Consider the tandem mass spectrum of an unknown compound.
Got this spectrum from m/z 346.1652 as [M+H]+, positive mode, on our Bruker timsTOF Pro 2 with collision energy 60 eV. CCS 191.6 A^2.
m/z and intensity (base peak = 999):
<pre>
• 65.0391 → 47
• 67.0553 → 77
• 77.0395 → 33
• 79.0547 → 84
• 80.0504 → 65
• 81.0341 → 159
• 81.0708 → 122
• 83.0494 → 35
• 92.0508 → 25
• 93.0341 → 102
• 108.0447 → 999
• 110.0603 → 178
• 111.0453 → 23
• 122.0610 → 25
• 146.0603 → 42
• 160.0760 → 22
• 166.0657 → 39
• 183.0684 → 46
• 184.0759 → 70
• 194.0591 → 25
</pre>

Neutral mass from [M+H]+: 346.1652 - 1.0073 = 345.1579 Da.
50 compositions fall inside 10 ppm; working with C19H23NO5 (+0.9 ppm; RDBE 9).
The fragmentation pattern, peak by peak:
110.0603 C6H8NO+, loss of C13H16O4
108.0447 C6H6NO+, loss of C13H18O4
93.0341 C6H5O+, loss of C13H19NO4
81.0708 C6H9+, loss of C13H15NO5
81.0341 C5H5O+, loss of C14H19NO4
Give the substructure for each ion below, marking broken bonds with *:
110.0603 *NC(=O)C1(*)CC=CC1
81.0708 *C1CCCCC1*
We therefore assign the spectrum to O=C(O)C1(C(=O)Nc2ccc(OC3CCCCC3O)cc2)CC=CC1, a compound of formula C19H23NO5.
